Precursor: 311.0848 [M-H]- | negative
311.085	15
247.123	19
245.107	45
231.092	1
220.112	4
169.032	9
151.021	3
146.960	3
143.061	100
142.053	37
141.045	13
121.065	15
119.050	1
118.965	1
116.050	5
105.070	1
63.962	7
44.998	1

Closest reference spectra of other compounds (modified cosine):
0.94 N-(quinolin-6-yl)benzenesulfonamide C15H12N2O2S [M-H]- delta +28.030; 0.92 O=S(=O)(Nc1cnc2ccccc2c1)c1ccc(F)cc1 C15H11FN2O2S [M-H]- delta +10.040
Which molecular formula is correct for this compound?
C17H16N2O2S
Can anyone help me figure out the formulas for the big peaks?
143.061 C9H7N2-, 142.053 C9H6N2-, 141.045 C9H5N2-
Structure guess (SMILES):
c1cc(C)c(C)cc1S(=O)(=O)Nc1cnc2ccccc2c1
Which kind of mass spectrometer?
Orbitrap ID-X
CE:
60% (normalized)
